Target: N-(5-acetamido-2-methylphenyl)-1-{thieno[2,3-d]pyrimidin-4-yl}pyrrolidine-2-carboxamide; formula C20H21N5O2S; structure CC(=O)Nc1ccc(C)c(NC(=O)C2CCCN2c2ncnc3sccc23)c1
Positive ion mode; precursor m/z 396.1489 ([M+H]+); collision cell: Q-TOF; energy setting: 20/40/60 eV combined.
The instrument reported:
| m/z | rel. int. | ion |
|---|---|---|
| 204.060 | 100 | C10H10N3S+ |
| 232.055 | 36 | C11H10N3OS+ |
| 396.150 | 8 | C20H22N5O2S+ |
| 135.002 | 6 | C6H3N2S+ |
| 189.036 | 3 |  |
| 187.033 | 2 | C10H7N2S+ |
Collision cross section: 190.1
